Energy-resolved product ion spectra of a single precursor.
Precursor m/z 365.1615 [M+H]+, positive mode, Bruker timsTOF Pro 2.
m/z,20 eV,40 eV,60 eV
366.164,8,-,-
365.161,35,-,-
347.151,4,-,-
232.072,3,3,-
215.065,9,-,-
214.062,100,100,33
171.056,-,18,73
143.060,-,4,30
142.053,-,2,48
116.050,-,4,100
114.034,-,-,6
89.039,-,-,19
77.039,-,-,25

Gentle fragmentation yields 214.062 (C11H8N3O2+) as the main ion, while stronger fragmentation makes 116.050 (C8H6N+) the main ion.
1. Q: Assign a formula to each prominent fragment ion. 214.062 C11H8N3O2+, 171.056 C10H7N2O+, 143.060 C9H7N2+, 142.053 C9H6N2+, 116.050 C8H6N+, 89.039 C7H5+, 77.039 C6H5+
2. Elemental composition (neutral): C20H20N4O3
3. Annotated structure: CCOc1ccc(NC(=O)c2cc(C(N)=O)n(-c3ccccc3)n2)c(C)c1
